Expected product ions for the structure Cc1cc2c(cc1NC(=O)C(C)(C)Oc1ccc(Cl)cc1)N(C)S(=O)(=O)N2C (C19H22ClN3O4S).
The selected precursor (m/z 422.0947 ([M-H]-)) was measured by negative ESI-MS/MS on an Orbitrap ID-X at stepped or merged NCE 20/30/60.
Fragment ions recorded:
mz = [96.9595,126.9951,163.0868,194.0370,214.0984,230.1290,256.0648,272.0949,358.1314,422.0934]
intensity = [11,100,10,5,12,13,16,61,49,2]
ann = ["HO4S-","C6H4ClO-","","C10H9ClNO-","","C13H16N3O-","","","C19H21ClN3O2-","C19H21ClN3O4S-"]
